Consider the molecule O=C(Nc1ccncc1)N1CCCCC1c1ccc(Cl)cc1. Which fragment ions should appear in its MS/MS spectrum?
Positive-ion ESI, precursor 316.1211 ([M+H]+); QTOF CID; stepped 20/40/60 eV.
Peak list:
95.0604 16 C5H7N2+
121.0400 100 C6H5N2O+
125.0156 31 C7H6Cl+
196.0890 49 C11H15ClN+
222.0688 10 C12H13ClNO+
316.1216 16 C17H19ClN3O+
Collision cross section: 175.1
